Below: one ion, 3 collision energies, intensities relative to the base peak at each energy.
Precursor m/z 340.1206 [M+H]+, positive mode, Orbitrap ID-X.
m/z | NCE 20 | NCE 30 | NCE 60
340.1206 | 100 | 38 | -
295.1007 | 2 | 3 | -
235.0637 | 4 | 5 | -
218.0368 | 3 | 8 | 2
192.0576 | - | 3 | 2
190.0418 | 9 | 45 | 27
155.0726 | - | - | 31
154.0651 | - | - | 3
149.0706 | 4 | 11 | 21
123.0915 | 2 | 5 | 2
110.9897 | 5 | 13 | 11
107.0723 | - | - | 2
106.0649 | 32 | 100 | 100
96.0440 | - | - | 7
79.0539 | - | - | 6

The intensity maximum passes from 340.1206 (C19H19ClN3O+) at low energy to 106.0649 (C7H8N+) at high energy.
Fragments: 190.0418 C11H9ClN+; 155.0726 C11H9N+; 149.0706 C8H9N2O+; 106.0649 C7H8N+
Formula: C19H18ClN3O
Smiles: CC(NC(=O)Cc1cccn1-c1cccc(Cl)c1)c1cccnc1
